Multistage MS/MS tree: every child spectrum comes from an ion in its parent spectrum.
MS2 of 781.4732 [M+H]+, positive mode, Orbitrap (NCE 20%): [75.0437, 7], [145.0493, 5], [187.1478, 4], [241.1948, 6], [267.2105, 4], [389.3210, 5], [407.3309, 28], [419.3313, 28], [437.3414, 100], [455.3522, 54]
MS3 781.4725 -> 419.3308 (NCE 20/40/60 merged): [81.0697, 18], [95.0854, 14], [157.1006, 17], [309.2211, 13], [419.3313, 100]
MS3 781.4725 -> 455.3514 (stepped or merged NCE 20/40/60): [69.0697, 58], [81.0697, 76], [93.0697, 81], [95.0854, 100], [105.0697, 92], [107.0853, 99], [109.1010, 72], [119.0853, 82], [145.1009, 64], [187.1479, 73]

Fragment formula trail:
C42H69O13+ -(C12H26O12)-> C30H43O+
C42H69O13+ -(C12H22O10)-> C30H47O3+
FORMULA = C42H68O13
CLASS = Prenol lipids
NP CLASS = Terpenoids > Triterpenoids
SMILES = CC1OC(OC2CCC3(C)C(CCC4(C)C3C=CC3=C5CC(C)(C)CCC5(CO)C(O)CC34C)C2(C)CO)C(O)C(OC2OC(CO)C(O)C(O)C2O)C1O
NAME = saikosaponin B
